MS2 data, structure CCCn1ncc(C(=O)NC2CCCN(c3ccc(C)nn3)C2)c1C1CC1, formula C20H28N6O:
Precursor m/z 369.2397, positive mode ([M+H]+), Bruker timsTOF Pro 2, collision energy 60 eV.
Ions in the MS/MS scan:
80.050 56
107.061 100
122.072 6
135.056 21
148.088 7
149.108 47
176.119 6
177.103 7
